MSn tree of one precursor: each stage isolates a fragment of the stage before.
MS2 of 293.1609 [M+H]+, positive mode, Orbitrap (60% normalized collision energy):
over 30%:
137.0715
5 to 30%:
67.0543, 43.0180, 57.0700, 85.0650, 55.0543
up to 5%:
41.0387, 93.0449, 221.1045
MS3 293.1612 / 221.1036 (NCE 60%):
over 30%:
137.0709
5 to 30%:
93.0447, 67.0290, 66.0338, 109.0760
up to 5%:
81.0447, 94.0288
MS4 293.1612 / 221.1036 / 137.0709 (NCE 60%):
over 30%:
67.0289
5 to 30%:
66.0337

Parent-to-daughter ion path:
C14H21N4O3+, minus C4H8O gives C10H13N4O2+
Formula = C14H20N4O3
Smiles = O=C(NCC1CCCO1)c1cc(N2CCOCC2)ncn1
